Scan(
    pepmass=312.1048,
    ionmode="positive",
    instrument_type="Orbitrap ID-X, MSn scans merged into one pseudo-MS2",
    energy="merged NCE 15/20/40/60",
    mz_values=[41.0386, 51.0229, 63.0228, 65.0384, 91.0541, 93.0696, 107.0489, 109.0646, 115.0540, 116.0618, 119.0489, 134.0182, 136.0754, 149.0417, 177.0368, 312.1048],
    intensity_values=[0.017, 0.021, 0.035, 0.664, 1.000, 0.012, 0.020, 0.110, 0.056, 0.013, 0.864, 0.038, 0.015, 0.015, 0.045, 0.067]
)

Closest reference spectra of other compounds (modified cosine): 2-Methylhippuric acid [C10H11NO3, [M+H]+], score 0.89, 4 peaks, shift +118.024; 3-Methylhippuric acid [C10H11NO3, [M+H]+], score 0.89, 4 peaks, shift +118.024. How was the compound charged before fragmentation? [M+H]+. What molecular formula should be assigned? C18H17NO2S. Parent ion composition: C18H18NO2S+. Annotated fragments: 177.0368 C10H9OS+, 134.0182 C8H6S+, 119.0489 C8H7O+, 91.0541 C7H7+. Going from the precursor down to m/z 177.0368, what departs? C8H9NO. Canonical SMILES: c1ccc(C(=O)NCCc2ccc(-c3ccoc3)s2)c(C)c1.
